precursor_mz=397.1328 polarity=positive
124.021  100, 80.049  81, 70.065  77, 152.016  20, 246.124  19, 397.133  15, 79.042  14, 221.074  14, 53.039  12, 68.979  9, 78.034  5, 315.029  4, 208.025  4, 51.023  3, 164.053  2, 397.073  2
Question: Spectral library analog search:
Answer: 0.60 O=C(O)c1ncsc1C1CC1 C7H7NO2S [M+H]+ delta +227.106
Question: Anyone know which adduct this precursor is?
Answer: [M+H]+
Question: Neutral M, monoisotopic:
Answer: 396.1256
Question: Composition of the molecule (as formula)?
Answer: C20H20N4O3S
Question: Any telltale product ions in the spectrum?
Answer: 70.065 = pyrrolinium (proline/pyrrolidine immonium)
Question: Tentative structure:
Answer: COc1ccccc1-c1noc(C2CCCN2C(=O)CSc2ccncc2)n1
Question: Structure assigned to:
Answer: 1-{2-[3-(2-METHOXYPHENYL)-1,2,4-OXADIAZOL-5-YL]PYRROLIDIN-1-YL}-2-(PYRIDIN-4-YLSULFANYL)ETHAN-1-ONE
Question: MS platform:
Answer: Orbitrap ID-X, MSn scans merged into one pseudo-MS2
Question: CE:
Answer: NCE 20/30/40/60 merged
